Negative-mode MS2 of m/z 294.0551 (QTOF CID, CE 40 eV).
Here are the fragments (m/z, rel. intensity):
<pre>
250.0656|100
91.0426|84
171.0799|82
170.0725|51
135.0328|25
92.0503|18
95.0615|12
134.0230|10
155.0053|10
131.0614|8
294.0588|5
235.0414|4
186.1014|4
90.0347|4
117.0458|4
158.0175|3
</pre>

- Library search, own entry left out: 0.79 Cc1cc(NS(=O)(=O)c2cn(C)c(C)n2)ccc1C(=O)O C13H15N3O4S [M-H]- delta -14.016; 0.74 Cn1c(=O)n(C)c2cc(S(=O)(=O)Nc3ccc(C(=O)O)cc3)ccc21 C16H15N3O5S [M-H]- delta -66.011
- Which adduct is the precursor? [M-H]-
- Neutral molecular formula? C12H13N3O4S
- Major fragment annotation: 250.0656 C11H12N3O2S-, 135.0328 C7H5NO2-, 91.0426 C6H5N-
- Predicted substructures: carboxylic acid; aniline nitrogen; sulfonamide; benzene ring; imidazole
- What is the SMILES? Cc1nc(S(=O)(=O)Nc2ccc(C(=O)O)cc2)cn1C
